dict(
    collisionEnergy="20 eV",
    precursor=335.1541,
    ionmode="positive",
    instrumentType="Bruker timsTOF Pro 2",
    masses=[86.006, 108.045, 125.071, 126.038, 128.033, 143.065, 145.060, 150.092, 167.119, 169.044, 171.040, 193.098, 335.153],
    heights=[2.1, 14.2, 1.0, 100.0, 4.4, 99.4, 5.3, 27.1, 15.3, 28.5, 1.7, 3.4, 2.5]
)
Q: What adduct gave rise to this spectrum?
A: [M+H]+
Q: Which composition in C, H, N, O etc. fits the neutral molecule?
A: C16H22N4O2S
Q: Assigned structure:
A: CCCOc1ncccc1CNC(=O)NC(CC)c1nccs1
